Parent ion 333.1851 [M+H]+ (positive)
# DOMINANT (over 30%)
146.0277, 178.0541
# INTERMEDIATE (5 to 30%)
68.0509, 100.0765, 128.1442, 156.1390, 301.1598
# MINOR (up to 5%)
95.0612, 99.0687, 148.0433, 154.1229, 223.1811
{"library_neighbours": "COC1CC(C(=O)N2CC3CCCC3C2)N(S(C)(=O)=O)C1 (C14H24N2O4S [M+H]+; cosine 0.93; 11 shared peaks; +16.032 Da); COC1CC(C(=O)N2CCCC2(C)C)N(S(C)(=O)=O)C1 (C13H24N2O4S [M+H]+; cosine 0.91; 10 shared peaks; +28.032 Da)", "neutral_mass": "332.1770", "candidate_formulas": "C18H27F3S (-2.2 ppm), C15H28N2O4S (+2.5 ppm), C18H25ClN4 (+3.2 ppm), C11H27F2N4O3P (-3.2 ppm), C8H20F4N10 (-9.1 ppm); 35 CHNOPSFCl formulas within 10 ppm", "formula": "C15H28N2O4S", "fragments": "301.1598 C14H25N2O3S+, 178.0541 C6H12NO3S+, 156.1390 C9H18NO+, 146.0277 C5H8NO2S+, 128.1442 C8H18N+, 100.0765 C5H10NO+, 99.0687 C5H9NO+, 68.0509 C4H6N+", "smiles": "CCCC1CCCCN1C(=O)C1CC(OC)CN1S(C)(=O)=O", "instrument": "Bruker timsTOF Pro 2", "collision_energy": "40 eV", "ccs": "174.9"}
